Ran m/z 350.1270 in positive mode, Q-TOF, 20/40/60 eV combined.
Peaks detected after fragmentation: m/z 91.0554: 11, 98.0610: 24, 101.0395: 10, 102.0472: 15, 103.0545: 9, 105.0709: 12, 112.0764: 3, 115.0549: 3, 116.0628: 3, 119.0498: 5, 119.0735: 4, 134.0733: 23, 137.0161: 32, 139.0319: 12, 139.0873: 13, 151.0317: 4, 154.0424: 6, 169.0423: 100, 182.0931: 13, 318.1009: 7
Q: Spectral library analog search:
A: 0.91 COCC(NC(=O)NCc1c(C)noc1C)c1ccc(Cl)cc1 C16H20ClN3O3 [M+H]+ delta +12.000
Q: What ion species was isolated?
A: [M+H]+
Q: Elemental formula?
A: C17H20ClN3O3
Q: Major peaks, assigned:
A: 182.0931 C8H12N3O2+, 169.0423 C9H10ClO+, 139.0873 C7H11N2O+, 137.0161 C8H6Cl+, 102.0472 C8H6+
Q: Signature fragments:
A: 91.0554 = benzyl/tropylium
Q: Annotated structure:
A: COCC(NC(=O)Nc1c(C)noc1C1CC1)c1ccc(Cl)cc1
